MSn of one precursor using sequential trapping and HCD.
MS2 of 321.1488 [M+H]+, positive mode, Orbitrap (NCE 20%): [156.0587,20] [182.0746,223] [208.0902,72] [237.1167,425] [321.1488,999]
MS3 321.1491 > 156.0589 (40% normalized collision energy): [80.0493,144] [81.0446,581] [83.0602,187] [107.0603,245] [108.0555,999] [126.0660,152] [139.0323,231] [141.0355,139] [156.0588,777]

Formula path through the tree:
C14H21N6OS+ -(C8H11N3O)-> C6H10N3S+
Q: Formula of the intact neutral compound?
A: C14H20N6OS
Q: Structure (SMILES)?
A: n1c(CN2CCN(c3nc(SC)ncc3C)CC2)noc1C
Q: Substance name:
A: 5-methyl-4-{4-[(5-methyl-1,2,4-oxadiazol-3-yl)methyl]piperazin-1-yl}-2-(methylsulfanyl)pyrimidine
